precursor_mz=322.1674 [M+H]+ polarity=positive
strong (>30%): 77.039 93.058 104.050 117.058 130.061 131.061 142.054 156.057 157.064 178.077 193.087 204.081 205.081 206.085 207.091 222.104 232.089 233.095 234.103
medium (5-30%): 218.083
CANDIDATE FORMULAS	C18H19N5O (+3.6 ppm), C15H23N5OS (-6.9 ppm), C13H19F4N5 (+7.7 ppm), C17H23NO5 (+7.8 ppm); 24 CHNOPSFCl formulas within 10 ppm
FORMULA	C18H19N5O
DIAGNOSTIC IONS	77.039 = phenyl
SMILES	CCNC(=O)NCc1cn(-c2ccccc2)nc1-c1ccncc1
NAME	3-ethyl-1-{[1-phenyl-3-(pyridin-4-yl)-1H-pyrazol-4-yl]methyl}urea
INSTRUMENT	Bruker timsTOF Pro 2
COLLISION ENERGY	60 eV
CCS	184.8
